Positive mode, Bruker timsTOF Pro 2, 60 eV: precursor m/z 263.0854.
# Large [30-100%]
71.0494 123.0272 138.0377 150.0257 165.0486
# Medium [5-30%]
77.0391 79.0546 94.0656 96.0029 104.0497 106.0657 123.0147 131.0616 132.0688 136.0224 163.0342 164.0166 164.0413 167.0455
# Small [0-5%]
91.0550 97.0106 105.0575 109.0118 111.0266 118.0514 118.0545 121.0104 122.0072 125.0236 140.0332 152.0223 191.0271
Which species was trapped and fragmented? [M+H]+. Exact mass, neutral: 262.0776. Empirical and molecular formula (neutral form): C13H14N2O2S. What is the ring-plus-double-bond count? 8. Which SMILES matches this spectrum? O1CCCC1C(=O)Nc1nc2ccc(C)cc2s1.
